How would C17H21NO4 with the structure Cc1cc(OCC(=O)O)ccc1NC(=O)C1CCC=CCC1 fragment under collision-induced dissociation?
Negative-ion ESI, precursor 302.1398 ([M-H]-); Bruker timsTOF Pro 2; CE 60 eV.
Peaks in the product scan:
major (>30%) at m/z 121.0532 134.0245.
moderate (5-30%) at m/z 106.0297 107.0377 107.0502 148.0399 244.1342.
minor (<5%) at m/z 78.0354 92.0501 120.0448 132.0458 185.0972.
